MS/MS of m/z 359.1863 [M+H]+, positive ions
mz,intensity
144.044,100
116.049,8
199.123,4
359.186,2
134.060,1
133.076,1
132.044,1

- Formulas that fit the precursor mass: C22H22N4O (-0.9 ppm), C13H28ClFN4O4 (+2.0 ppm), C11H27FN6O4S (-2.3 ppm), C15H19FN10 (+3.4 ppm), C13H30N2O7S (+4.6 ppm); 30 CHNOPSFCl formulas within 5 ppm
- From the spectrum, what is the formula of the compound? C22H22N4O
- Unsaturation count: 14
- Detected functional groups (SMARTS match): amide; nitrile; benzene ring; piperidine; imidazole
- Canonical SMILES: N1(C(=O)c2ccc(C#N)cc2C)CCC(Cc2nc3ccccc3[nH]2)CC1
- MS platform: Orbitrap ID-X
- Energy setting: 45% (normalized)
